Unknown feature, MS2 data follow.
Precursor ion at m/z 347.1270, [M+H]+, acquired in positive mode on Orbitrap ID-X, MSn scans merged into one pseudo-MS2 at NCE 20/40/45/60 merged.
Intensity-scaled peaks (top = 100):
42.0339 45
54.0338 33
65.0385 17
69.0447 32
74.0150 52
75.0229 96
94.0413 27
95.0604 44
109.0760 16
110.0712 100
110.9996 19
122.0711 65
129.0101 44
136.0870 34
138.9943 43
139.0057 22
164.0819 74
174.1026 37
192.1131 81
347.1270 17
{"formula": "C17H19ClN4O2", "rdbe": "10", "smiles": "c1cc(Cl)ccc1C(=O)NC1CCOCC1Nc1ccnc(C)n1"}
